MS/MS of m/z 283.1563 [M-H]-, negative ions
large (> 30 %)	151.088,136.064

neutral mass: 284.1637
candidate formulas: C12H25FO6 (+0.2 ppm), C16H20N4O (-0.5 ppm), C13H26F2O2S (+5.0 ppm), C14H25N2O2P (-6.3 ppm), C15H25ClN2O (-6.9 ppm); 17 CHNOPSFCl formulas within 10 ppm
formula: C16H20N4O
fragments: 151.088 C8H11N2O-, 136.064 C7H8N2O-
smiles: CC(C)(C)c1nn(Cc2cccnc2)c(O)c1CCC#N
instrument: Bruker timsTOF Pro 2
collision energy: 60 eV
ccs: 172.8
